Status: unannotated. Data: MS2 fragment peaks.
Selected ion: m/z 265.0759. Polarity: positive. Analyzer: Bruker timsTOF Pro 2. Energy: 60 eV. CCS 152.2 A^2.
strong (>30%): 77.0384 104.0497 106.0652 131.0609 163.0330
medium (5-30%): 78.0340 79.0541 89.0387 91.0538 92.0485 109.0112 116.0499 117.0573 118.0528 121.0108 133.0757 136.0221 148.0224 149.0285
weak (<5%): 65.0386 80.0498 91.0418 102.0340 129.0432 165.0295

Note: [M+H]+ assumed; M = 265.0759 - 1.0073 = 264.0686 Da.
With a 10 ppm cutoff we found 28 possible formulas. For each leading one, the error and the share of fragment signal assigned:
C11H12N4O2S +2.0 ppm, 98%
C8H10F2N4O4 +6.1 ppm, 86%
C13H10F2N2O2 -9.1 ppm, 92%
Top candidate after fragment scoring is C11H12N4O2S at +2.0 ppm with RDBE 8.
Given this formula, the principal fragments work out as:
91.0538 C7H7+, loss of C4H6N4O2S
89.0387 C7H5+, loss of C4H8N4O2S
79.0541 C6H7+, loss of C5H6N4O2S
77.0384 C6H5+, loss of C5H8N4O2S; phenyl
Structural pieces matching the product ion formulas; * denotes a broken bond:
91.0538 *c1ccccc1C
89.0387 *c1ccccc1C
79.0541 *c1ccccc1*
77.0384 *c1ccccc1*
Answer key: methyl 2-{[1-(2-methylphenyl)-1H-1,2,3,4-tetrazol-5-yl]sulfanyl}acetate (C11H12N4O2S); SMILES COC(=O)CSc1nnnn1-c1ccccc1C
